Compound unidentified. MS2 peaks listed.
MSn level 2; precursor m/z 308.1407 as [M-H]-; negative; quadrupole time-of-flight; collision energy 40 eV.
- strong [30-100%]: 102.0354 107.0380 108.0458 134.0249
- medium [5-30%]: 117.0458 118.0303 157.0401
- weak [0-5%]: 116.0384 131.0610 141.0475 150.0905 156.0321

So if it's [M-H]-, the molecule itself is 308.1407 + 1.0073 = 309.1480 Da.
Elemental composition C18H19N3O2 (+0.8 ppm, RDBE 11), picked from 26 formulas within 10 ppm.
Which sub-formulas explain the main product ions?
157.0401 C9H5N2O-, loss of C9H13NO
134.0249 C7H4NO2-, loss of C11H14N2
118.0303 C7H4NO-, loss of C11H14N2O
117.0458 C7H5N2-, loss of C11H13NO2
108.0458 C6H6NO-, loss of C12H12N2O
107.0380 C6H5NO-, loss of C12H13N2O
102.0354 C7H4N-, loss of C11H14N2O2
Proposed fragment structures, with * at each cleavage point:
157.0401 *C(=O)CNc1ccc(C#N)cc1
134.0249 *Oc1ccccc1NC(*)=O
118.0303 *C(=O)Nc1ccccc1*
117.0458 *Nc1ccc(C#N)cc1
Record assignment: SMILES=CCCOc1ccccc1NC(=O)CNc1ccc(C#N)cc1; formula=C18H19N3O2
